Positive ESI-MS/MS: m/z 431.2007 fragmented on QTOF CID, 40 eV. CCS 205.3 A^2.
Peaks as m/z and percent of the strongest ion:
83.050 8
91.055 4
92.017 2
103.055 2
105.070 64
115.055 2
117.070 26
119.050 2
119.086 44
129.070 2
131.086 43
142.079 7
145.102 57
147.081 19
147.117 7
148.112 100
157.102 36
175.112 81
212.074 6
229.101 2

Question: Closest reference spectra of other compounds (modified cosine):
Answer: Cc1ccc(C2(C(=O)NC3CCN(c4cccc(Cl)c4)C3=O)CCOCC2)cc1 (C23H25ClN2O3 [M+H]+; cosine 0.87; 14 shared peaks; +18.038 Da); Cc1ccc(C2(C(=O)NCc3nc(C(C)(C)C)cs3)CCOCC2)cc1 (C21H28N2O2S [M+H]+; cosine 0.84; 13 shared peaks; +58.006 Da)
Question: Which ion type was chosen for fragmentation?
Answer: [M+H]+
Question: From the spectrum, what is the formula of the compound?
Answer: C23H30N2O4S
Question: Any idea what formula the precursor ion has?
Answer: C23H31N2O4S+
Question: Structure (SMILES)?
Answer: Cc1ccc(C2(C(=O)NC(C)c3ccc(S(=O)(=O)N(C)C)cc3)CCOCC2)cc1
Question: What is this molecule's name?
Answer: N-{1-[4-(dimethylsulfamoyl)phenyl]ethyl}-4-(4-methylphenyl)oxane-4-carboxamide
